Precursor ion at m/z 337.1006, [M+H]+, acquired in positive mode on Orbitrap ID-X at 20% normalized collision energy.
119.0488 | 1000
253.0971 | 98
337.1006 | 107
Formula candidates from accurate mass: C19H16N2O2S (+0.2 ppm), C9H22FN2O6PS (+3.9 ppm), C21H17ClO2 (+4.8 ppm), C12H13FN8OS (+4.8 ppm); 45 CHNOPSFCl formulas within 5 ppm
Identify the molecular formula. C19H16N2O2S
Does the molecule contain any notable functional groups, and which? amide; benzene ring; furan; thiophene
Top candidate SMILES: Cc1cccc(C(=O)N2N=C(c3ccco3)CC2c2cccs2)c1
